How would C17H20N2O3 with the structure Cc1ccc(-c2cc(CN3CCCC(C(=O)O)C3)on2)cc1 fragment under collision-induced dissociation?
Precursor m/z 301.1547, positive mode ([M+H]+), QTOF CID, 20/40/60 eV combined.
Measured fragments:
DOMINANT (30-100%): 142.087 [C7H12NO2+] | INTERMEDIATE (5-30%): 99.045 [C5H7O2+] / 172.076 [C11H10NO+] / 301.155 [C17H21N2O3+] | MINOR (0-5%): 91.054 [C7H7+] / 96.081 [C6H10N+] / 118.066 [C8H8N+] / 144.084
Ion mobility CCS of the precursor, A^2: 179.6
